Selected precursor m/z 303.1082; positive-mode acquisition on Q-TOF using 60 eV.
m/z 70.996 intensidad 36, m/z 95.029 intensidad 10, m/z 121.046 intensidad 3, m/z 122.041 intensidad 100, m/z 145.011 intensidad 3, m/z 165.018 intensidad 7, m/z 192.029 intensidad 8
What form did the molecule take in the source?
[M+H]+
Formula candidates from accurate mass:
C10H18F3N2O3P (+0.7 ppm), C15H15FN4S (+2.6 ppm), C10H10N10O2 (+7.0 ppm), C17H16ClFN2 (+7.7 ppm); 48 CHNOPSFCl formulas within 10 ppm
Assigned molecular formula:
C15H15FN4S
Proposed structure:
Fc1ccc(-c2nc(CNCCn3cccn3)cs2)cc1
